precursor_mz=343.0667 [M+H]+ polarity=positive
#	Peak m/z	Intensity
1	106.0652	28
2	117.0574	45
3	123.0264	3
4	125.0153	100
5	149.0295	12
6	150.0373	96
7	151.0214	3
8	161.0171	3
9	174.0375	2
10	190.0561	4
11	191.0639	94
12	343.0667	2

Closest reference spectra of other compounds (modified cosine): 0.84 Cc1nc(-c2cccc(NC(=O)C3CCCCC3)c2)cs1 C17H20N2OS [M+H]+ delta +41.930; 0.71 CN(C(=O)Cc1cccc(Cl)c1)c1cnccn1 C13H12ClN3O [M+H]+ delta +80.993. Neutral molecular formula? C18H15ClN2OS. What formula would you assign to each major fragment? 191.0639 C10H11N2S+; 190.0561 C10H10N2S+; 125.0153 C7H6Cl+; 117.0574 C8H7N+; 106.0652 C7H8N+. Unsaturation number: 12. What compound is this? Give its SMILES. Cc1nc(-c2cccc(NC(=O)Cc3ccc(Cl)cc3)c2)cs1. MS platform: Orbitrap ID-X. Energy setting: NCE 60.
